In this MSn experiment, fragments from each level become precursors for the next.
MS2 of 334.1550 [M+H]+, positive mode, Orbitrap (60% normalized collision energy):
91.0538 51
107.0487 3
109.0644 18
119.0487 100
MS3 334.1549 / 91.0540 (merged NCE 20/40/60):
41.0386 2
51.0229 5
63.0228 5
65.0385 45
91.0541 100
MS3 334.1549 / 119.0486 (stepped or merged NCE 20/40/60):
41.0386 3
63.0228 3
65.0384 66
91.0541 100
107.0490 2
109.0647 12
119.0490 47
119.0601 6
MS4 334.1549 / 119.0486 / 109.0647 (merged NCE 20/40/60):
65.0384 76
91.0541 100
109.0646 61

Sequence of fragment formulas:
C20H20N3O2+, minus C13H13N3O2 gives C7H7+
C20H20N3O2+, minus C12H13N3O gives C8H7O+
1. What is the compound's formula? C20H19N3O2
2. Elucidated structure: Cc1ccccc1C(=O)Nc1ccccc1Cc1nc(C2CC2)no1
